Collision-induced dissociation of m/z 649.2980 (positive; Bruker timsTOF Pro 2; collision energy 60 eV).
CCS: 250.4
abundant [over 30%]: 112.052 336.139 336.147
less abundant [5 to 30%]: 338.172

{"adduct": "[2M+Na]+", "neutral_mass": "313.1539", "formula": "C16H19N5O2", "groups": "amide; nitrile; benzene ring", "smiles": "CCCN(Cc1ccc(C#N)cc1)C(=O)Cn1ncn(C)c1=O"}
